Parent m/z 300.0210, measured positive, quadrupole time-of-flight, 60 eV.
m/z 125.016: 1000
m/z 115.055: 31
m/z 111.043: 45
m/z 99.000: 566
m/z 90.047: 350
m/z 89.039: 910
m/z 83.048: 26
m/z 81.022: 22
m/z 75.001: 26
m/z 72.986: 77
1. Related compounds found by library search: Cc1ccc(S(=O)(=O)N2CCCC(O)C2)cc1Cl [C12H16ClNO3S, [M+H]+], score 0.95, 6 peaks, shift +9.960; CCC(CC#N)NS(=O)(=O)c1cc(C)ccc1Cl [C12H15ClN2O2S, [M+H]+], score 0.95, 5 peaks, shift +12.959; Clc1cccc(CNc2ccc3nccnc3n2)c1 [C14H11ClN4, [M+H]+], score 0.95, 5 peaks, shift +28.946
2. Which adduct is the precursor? [M+H]+
3. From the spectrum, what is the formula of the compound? C11H10ClN3O3S
4. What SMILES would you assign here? Cc1cc(Cl)ccc1S(=O)(=O)Nc1ccc(O)nn1
